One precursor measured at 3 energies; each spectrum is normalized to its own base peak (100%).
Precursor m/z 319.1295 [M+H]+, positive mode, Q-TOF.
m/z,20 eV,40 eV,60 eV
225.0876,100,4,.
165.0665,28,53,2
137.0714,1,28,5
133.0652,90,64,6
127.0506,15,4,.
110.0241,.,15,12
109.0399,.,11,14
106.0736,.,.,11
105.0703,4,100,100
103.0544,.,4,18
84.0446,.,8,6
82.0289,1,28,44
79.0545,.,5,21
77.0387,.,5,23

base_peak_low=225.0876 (C10H13N2O4+); base_peak_high=105.0703 (C8H9+)
Which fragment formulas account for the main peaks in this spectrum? 225.0876 C10H13N2O4+, 165.0665 C8H9N2O2+, 137.0714 C7H9N2O+, 133.0652 C9H9O+, 127.0506 C5H7N2O2+, 110.0241 C5H4NO2+, 109.0399 C5H5N2O+, 105.0703 C8H9+. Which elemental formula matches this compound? C16H18N2O5. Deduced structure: COC(=O)C(C)(COc1ccccc1)NC(=O)c1cc(C)no1. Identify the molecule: methyl 2-methyl-2-[(3-methyl-1,2-oxazol-5-yl)formamido]-3-phenoxypropanoate.
